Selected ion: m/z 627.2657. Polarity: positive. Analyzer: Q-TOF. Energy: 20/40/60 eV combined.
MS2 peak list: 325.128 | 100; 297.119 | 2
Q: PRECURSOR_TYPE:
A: [2M+Na]+
Q: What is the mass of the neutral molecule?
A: 302.1379
Q: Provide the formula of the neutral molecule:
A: C15H18N4O3
Q: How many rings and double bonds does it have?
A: 9
